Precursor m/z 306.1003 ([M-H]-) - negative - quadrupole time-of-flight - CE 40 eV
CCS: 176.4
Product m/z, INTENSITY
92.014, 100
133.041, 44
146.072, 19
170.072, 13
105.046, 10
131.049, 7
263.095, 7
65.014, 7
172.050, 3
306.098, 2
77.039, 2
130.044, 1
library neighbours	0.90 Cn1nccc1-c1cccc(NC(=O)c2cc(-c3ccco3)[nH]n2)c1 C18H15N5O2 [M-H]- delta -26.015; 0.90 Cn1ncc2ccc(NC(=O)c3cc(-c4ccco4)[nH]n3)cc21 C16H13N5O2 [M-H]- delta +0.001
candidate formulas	C16H13N5O2 (+2.1 ppm), C7H20Cl2FN7O (-4.8 ppm), C10H15F2N5O4 (-5.3 ppm), C8H20ClF2N5OS (+10.0 ppm); 40 CHNOPSFCl formulas within 10 ppm
formula	C16H13N5O2
fragments	146.072 C8H8N3-; 133.041 C7H5N2O-; 105.046 C6H5N2-; 65.014 C3HN2-
smiles	Cn1ncc2c(NC(=O)c3cc(-c4ccco4)[nH]n3)cccc21
